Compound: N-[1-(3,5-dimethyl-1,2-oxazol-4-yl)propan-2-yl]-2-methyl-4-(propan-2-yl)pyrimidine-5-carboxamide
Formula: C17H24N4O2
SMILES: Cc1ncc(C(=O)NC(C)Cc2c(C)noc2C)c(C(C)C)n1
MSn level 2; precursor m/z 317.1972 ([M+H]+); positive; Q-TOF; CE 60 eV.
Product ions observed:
163.088; 41 = C9H11N2O+
145.077; 73 = C9H9N2+
135.092; 44 = C8H11N2+
121.077; 100 = C7H9N2+
96.082; 40 = C6H10N+
94.066; 79 = C6H8N+
81.058; 40 = C5H7N+
80.051; 53 = C5H6N+
Collision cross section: 174.1
